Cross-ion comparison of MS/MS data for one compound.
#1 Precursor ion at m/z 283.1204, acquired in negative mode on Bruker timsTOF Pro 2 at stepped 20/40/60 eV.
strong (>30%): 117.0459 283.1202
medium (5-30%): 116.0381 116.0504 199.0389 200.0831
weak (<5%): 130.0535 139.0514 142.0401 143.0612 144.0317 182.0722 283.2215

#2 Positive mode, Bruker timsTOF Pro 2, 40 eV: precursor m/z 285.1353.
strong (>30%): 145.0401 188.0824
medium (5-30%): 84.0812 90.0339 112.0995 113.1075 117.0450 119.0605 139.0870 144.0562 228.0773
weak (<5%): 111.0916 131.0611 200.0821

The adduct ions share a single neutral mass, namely 284.1277 from 283.1204 as [M-H]-; 284.1280 from 285.1353 as [M+H]+.
formula: C15H16N4O2
fragments: from the [M+H]+ precursor, 228.0773 C12H10N3O2+; 188.0824 C10H10N3O+; 145.0401 C8H5N2O+; 139.0870 C7H11N2O+; 117.0450 C7H5N2+
smiles: O=C(c1nc2ccccc2[nH]1)N1CCN(C2CC2)C(=O)C1
name: 4-(1H-1,3-benzodiazole-2-carbonyl)-1-cyclopropylpiperazin-2-one
